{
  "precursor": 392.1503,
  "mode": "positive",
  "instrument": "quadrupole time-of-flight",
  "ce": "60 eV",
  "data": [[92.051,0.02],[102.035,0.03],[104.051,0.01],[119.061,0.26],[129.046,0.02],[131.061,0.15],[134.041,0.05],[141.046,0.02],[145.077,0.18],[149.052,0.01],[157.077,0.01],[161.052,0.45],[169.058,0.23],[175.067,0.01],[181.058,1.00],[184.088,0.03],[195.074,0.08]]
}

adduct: [M+H]+
formula: C19H17F4N5
smiles: C(NC(C)c1nc2ccccc2n1C(F)F)c1nc2ccccc2n1C(F)F
